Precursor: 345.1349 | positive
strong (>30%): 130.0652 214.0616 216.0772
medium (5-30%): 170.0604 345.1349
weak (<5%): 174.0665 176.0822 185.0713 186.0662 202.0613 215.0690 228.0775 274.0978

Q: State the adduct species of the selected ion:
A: [M+H]+
Q: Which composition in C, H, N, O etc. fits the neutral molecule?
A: C20H16N4O2
Q: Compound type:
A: Benzodiazines
Q: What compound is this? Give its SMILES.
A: O=C1NCc2nc3ccccc3c(=O)n2C1Cc1c[nH]c2ccccc12
Q: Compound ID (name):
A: Glyantrypine
Q: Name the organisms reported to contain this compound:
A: Aspergillus clavatus
Q: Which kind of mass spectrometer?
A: Orbitrap ID-X
Q: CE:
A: NCE 30
